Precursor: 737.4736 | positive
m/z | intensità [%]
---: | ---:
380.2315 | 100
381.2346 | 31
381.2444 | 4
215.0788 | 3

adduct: [2M+Na]+
formula: C21H31N3O2
precursor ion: C42H62N6NaO4+
groups: amide; tertiary amine; benzene ring; pyrrolidine
smiles: NC(=O)CCN(C(=O)CN1CCCC1C1CCCCC1)c1ccccc1
instrument: Bruker timsTOF Pro 2
collision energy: 60 eV
ccs: 272.9
